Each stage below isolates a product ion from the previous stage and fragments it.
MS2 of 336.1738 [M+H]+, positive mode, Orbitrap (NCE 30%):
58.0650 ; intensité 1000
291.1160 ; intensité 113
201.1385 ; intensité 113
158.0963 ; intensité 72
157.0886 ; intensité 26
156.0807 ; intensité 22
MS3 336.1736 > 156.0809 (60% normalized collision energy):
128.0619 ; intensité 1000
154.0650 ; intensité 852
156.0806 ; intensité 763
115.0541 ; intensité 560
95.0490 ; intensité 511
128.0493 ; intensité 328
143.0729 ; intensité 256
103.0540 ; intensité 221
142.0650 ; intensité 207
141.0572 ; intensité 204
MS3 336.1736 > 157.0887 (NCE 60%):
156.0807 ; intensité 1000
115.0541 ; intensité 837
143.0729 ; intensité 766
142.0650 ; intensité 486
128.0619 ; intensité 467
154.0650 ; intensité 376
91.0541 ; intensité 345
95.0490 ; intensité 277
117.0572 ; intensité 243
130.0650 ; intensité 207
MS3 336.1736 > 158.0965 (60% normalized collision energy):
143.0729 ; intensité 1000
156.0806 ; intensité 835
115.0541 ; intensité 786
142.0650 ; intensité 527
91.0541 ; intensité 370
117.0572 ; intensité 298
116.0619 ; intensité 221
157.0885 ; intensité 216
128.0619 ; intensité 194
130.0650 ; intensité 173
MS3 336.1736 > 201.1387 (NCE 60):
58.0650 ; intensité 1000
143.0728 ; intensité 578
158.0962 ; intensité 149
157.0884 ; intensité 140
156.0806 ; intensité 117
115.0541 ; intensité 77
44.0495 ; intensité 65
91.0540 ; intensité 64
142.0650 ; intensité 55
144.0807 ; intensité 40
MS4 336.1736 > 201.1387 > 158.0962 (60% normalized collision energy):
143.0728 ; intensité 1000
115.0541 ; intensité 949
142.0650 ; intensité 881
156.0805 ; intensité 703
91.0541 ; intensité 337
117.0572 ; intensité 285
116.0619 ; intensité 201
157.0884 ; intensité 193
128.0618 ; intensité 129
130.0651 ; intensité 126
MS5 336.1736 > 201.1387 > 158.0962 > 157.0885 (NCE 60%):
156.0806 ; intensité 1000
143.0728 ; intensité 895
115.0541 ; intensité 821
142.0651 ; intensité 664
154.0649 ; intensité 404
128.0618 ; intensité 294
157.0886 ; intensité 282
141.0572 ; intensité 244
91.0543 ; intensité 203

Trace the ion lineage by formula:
C17H26N3O2S+ -(C6H16N2O2S)-> C11H10N+
C17H26N3O2S+ -(C6H15N2O2S)-> C11H11N+
C17H26N3O2S+ -(C6H14N2O2S)-> C11H12N+
C17H26N3O2S+ -(C4H9NO2S)-> C13H17N2+ -(C2H5N)-> C11H12N+ -(H)-> C11H11N+
FORMULA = C17H25N3O2S
SMILES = CN(C)CCc1c[nH]c2ccc(CS(=O)(=O)N3CCCC3)cc12
NAME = Almotriptan
